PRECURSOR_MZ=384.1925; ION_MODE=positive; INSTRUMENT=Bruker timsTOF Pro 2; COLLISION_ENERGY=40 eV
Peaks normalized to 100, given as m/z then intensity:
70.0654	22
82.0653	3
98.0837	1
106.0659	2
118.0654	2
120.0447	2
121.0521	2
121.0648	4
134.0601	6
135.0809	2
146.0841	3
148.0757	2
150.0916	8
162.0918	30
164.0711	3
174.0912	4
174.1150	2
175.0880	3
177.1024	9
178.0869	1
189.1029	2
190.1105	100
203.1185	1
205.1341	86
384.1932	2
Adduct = [M+H]+
Neutral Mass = 383.1845
Formula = C21H25N3O4
Fragments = 205.1341 C12H17N2O+, 190.1105 C11H14N2O+, 177.1024 C10H13N2O+, 162.0918 C10H12NO+, 150.0916 C9H12NO+, 134.0601 C8H8NO+, 121.0648 C8H9O+, 70.0654 C4H8N+
Groups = amide; methoxy; tertiary amine; aniline nitrogen; benzene ring; piperazine
Smiles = COc1ccccc1N1CCN(CC(=O)Nc2ccc3c(c2)OCCO3)CC1
Name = N-(2,3-dihydro-1,4-benzodioxin-6-yl)-2-[4-(2-methoxyphenyl)piperazin-1-yl]acetamide
